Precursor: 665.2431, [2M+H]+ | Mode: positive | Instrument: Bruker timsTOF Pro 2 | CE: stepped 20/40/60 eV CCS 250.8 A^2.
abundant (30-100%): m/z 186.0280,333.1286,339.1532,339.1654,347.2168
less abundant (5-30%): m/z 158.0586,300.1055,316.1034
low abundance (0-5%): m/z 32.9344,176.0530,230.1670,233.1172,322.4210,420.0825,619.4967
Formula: C17H20N2O3S
Smiles: COc1ccc(C)cc1S(=O)(=O)NC1Cc2ccccc2C1N
